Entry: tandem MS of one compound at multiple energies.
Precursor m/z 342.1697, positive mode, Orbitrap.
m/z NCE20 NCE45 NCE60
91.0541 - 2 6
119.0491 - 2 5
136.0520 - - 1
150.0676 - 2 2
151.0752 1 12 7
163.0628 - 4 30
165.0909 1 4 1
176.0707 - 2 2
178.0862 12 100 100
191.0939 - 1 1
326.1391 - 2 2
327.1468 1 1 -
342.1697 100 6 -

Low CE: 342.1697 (C20H24NO4+) most intense. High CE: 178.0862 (C10H12NO2+) most intense.
How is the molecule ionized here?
[M+H]+
Based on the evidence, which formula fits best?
C20H23NO4
Can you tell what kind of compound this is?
Protoberberine alkaloids and derivatives
Elucidated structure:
COc1cc2c(cc1O)CCN1Cc3c(ccc(OC)c3OC)CC21
Which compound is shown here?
(+)-Corypalmine
